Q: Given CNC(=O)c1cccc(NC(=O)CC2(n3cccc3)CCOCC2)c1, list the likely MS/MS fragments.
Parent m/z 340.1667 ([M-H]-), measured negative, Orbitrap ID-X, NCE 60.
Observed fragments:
strong:
66.0345
medium:
92.0502 / 149.0717 / 175.0511
